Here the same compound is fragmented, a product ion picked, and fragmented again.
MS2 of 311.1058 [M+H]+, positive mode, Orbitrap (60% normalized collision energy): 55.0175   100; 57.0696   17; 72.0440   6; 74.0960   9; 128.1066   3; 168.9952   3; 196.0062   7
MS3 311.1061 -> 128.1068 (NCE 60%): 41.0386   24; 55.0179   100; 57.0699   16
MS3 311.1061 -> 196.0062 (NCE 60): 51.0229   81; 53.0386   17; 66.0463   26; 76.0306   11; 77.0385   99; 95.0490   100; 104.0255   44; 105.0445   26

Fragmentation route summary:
C14H19N2O4S+ -(C7H5NO3S)-> C7H14NO+
C14H19N2O4S+ -(C6H13NO)-> C8H6NO3S+
- Molecular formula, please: C14H18N2O4S
- Best-matching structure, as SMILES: CC(C)CNC(=O)CCN1C(=O)c2ccccc2S1(=O)=O
